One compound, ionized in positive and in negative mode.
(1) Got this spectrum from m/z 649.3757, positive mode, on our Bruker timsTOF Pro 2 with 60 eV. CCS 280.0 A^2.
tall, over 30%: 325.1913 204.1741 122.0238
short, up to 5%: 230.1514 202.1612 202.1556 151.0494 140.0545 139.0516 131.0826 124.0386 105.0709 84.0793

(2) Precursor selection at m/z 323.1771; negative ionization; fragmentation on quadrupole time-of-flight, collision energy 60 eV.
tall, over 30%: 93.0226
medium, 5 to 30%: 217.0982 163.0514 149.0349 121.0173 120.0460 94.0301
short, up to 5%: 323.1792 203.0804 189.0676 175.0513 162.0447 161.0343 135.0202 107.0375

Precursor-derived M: 324.1842 from 649.3757 as [2M+H]+, 324.1844 from 323.1771 as [M-H]-.
Proposed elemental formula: C20H24N2O2. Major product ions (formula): from the [2M+H]+ precursor, 325.1913 C20H25N2O2+; 204.1741 C14H22N+; 122.0238 C6H4NO2+. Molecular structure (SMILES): Cc1ccc(CCC2CCN(C(=O)c3ccc(O)nc3)CC2)cc1.
